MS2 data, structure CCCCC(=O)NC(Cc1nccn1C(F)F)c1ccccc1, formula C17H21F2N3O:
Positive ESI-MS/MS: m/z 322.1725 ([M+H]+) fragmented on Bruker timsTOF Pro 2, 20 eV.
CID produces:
LOW ABUNDANCE, ≤ 5 %: 190.1234. LESS ABUNDANT, 5–30 %: 238.1152 / 133.0575 / 106.0653. ABUNDANT, > 30 %: 322.1729 / 221.0889.
CCS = 177.6
